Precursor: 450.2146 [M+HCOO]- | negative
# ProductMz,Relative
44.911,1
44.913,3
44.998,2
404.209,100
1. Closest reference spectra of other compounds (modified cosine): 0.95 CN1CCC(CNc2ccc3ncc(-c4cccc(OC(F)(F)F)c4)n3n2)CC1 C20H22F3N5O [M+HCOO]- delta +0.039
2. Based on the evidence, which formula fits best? C23H27N5O2
3. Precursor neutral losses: CH2O2 (formic acid from the adduct) to 404.209
4. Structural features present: amide, tertiary amine, benzene ring, pyridine, piperidine, pyrazole
5. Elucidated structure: Cc1cc(C(=O)NC2CC3(CCN(C)CC3)Oc3ccccc32)c2c(C)[nH]nc2n1
6. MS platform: Orbitrap ID-X
7. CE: NCE 15%
